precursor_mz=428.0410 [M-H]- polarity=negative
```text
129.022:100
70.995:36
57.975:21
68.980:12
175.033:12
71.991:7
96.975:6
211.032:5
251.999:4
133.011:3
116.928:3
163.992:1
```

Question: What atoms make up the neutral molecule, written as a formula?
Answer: C19H16ClN5OS2
Question: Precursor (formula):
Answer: C19H15ClN5OS2-
Question: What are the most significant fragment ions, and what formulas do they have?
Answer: 68.980 C3HS-
Question: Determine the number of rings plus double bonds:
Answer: 14
Question: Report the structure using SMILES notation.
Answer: Cc1nn(-c2nc(CC(=O)Nc3nc(-c4ccccc4)cs3)cs2)c(C)c1Cl
Question: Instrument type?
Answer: Orbitrap ID-X
Question: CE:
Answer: NCE 60
